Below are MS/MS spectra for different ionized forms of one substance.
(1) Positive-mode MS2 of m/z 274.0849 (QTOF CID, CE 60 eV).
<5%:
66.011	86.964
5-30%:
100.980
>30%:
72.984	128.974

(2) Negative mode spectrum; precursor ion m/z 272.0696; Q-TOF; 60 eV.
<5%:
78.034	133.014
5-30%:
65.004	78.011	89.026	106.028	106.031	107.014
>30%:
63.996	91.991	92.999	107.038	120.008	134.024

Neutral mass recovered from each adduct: 273.0776 from 274.0849 as [M+H]+; 273.0769 from 272.0696 as [M-H]-.
What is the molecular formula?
C12H16ClNO4
Which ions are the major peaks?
from the [M+H]+ precursor, 128.974 C5H2ClO2+, 100.980 C4H2ClO+, 72.984 C3H2Cl+
Which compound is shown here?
2-[1-(5-chlorofuran-2-yl)-N-(2,2-dimethylpropyl)formamido]acetic acid
Canonical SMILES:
CC(C)(C)CN(CC(=O)O)C(=O)c1ccc(Cl)o1
